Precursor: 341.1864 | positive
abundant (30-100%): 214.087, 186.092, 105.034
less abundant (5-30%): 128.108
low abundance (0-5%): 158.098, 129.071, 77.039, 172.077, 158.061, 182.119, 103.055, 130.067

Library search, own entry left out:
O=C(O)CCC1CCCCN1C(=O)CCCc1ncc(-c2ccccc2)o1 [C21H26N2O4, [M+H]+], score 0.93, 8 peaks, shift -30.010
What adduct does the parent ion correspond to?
[M+H]+
Monoisotopic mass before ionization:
340.1787
Formula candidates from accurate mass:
C20H24N2O3 (+1.3 ppm), C10H22F2N8O3 (+2.4 ppm), C17H31ClF2S (-3.5 ppm), C18H21FN6 (-6.0 ppm), C15H30F2N2S2 (-8.0 ppm); 42 CHNOPSFCl formulas within 10 ppm
Suggest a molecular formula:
C20H24N2O3
Assign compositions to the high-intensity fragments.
214.087 C13H12NO2+; 186.092 C12H12NO+; 105.034 C7H5O+
Predicted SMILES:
O=C(CCCc1ncc(-c2ccccc2)o1)N1CCC2(CCOC2)C1
Instrument:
Bruker timsTOF Pro 2
CE:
40 eV
CCS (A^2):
190.2
